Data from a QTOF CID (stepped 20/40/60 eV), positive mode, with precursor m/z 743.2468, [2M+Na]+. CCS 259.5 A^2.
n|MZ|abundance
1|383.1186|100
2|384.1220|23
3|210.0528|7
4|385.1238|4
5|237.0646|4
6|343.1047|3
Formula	C19H18F2N2O3
Name	N-{[2-(difluoromethoxy)phenyl]methyl}-2-(2-oxopyrrolidin-1-yl)benzamide
Smiles	c1ccc(C(=O)NCc2ccccc2OC(F)F)c(N2CCCC2=O)c1
